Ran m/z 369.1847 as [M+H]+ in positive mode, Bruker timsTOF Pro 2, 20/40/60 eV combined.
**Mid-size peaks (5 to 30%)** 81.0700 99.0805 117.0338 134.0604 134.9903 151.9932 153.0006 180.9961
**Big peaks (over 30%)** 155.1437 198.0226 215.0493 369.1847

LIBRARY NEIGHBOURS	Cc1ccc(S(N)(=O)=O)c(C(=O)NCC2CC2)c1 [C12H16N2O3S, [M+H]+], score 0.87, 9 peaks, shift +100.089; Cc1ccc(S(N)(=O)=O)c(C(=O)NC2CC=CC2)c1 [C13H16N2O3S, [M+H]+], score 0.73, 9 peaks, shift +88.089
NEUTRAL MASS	368.1770
CANDIDATE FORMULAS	C18H28N2O4S (+1.2 ppm), C16H25FN6OS (-5.5 ppm), C10H25ClN10O3 (-6.9 ppm), C17H27F3O5 (-9.9 ppm); 64 CHNOPSFCl formulas within 10 ppm
FORMULA	C18H28N2O4S
FRAGMENTS	198.0226 C8H8NO3S+, 180.9961 C8H5O3S+, 155.1437 C10H19O+
SMILES	Cc1ccc(C(=O)NCC2CCCOC2C(C)(C)C)cc1S(N)(=O)=O
